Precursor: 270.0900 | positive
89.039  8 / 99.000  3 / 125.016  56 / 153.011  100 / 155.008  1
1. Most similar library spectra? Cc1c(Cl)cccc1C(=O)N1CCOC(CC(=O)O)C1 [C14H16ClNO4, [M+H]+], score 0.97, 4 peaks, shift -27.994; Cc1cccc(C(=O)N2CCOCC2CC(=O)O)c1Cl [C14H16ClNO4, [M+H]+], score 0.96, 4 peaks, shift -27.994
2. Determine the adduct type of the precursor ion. [M+H]+
3. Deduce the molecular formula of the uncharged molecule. C13H16ClNO3
4. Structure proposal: CCC(C(=O)O)N(C)C(=O)c1ccc(C)cc1Cl
5. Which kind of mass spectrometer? Bruker timsTOF Pro 2
6. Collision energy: 40 eV
7. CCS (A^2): 156.6
